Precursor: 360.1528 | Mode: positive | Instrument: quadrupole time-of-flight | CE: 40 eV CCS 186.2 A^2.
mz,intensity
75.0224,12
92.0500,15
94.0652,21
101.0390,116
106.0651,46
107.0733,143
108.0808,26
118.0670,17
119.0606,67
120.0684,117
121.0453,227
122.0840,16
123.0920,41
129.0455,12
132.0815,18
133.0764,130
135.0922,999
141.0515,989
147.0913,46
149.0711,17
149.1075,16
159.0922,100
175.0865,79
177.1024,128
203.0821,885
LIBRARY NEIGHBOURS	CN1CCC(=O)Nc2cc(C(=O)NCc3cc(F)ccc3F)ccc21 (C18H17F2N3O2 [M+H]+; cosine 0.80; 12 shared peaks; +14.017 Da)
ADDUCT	[M+H]+
FORMULA	C19H19F2N3O2
FRAGMENTS	203.0821 C11H11N2O2+, 141.0515 C8H7F2+, 135.0922 C8H11N2+, 121.0453 C8H6F+, 107.0733 C7H9N+
SMILES	CN1CCC(=O)Nc2cc(C(=O)NCCc3c(F)cccc3F)ccc21
